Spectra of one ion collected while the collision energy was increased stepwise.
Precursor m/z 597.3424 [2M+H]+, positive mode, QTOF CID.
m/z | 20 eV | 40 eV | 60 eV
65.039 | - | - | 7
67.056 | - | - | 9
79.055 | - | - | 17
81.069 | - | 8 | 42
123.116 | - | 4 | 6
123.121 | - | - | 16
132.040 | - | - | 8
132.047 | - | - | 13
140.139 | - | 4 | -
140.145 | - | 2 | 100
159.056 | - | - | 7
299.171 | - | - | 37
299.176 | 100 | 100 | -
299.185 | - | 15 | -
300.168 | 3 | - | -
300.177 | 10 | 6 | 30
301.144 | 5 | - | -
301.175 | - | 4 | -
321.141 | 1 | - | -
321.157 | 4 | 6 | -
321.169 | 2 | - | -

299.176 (C18H23N2O2+) is most intense at low collision energy but is overtaken by 140.145 (C9H18N+) at high collision energy.
FRAGMENTS: 299.176 C18H23N2O2+, 140.145 C9H18N+, 132.047 C8H6NO+, 81.069 C6H9+, 79.055 C6H7+
FORMULA: C18H22N2O2
SMILES: O=C(Cc1noc2ccccc12)NCCC1CC2CCC1C2
